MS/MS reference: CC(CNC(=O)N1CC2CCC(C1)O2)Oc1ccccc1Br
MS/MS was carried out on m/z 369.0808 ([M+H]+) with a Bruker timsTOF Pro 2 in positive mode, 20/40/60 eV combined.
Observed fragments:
intense [> 30 %] | 140.071 197.129 369.081
moderate [5–30 %] | 82.030 96.081 114.092
faint [≤ 5 %] | 79.055 97.065
